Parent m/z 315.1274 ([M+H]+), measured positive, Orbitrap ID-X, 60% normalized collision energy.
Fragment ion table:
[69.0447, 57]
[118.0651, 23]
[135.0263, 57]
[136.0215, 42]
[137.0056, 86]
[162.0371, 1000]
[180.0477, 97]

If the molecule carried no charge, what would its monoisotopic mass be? 314.1201. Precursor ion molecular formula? C16H19N4OS+. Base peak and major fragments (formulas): 180.0477 C9H10NOS+, 162.0371 C9H8NS+, 137.0056 C7H5OS+, 136.0215 C7H6NS+, 69.0447 C3H5N2+. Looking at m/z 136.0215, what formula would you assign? C7H6NS+. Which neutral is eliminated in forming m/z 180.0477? C7H9N3. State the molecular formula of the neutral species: C16H18N4OS. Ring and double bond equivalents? 10. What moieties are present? amide, thiophene, imidazole. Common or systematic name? EiM08-39310. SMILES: O=C(CC(c1ccsc1)n1cccc1)NCCn1ccnc1.
